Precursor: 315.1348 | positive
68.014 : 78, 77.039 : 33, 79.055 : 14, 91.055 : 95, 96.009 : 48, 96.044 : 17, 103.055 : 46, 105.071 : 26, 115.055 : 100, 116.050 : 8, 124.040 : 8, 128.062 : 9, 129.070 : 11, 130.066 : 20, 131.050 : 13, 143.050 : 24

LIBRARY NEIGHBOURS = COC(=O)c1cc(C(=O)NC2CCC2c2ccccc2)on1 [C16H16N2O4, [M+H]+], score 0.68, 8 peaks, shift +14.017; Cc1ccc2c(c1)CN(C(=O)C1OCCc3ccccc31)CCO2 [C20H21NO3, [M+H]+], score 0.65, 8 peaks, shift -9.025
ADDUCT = [M+H]+
FORMULA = C17H18N2O4
PRECURSOR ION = C17H19N2O4+
FRAGMENTS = 115.055 C9H7+, 103.055 C8H7+, 96.009 C4H2NO2+, 91.055 C7H7+, 68.014 C3H2NO+
SMILES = CCc1nocc1C(=O)N1CCc2c(cccc2C(=O)OC)C1
INSTRUMENT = Bruker timsTOF Pro 2
COLLISION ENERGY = 60 eV
CCS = 175.6
